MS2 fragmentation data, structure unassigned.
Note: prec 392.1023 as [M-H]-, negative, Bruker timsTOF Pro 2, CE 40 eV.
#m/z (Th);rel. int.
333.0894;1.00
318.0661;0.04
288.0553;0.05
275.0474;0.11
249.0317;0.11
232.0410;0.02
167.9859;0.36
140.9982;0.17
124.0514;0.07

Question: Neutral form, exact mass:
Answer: 393.1091
Question: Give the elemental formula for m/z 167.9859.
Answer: C7H3ClNO2-
Question: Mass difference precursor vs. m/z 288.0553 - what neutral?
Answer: C4H8O3
Question: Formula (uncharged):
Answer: C18H20ClN3O5
Question: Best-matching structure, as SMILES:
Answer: Cc1cc(C(=O)Nc2ccc(OCC(=O)O)c(Cl)c2)n(C2CCOCC2)n1
